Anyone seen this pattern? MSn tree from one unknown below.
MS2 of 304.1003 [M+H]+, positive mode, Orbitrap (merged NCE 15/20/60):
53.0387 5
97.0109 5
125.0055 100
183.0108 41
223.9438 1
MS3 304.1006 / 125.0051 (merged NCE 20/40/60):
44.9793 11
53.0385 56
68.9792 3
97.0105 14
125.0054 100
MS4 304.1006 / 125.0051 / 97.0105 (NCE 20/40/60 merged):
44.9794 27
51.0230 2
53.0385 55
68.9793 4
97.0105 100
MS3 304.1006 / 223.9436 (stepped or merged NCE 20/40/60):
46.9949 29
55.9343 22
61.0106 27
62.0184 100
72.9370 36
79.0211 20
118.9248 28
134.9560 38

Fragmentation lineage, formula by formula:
C16H18NO3S+, minus C10H13NO2 gives C6H5OS+, minus CO gives C5H5S+
1. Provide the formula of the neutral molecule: C16H17NO3S
2. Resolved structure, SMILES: CCN(C(=O)COC(=O)c1ccc(C)s1)c1ccccc1
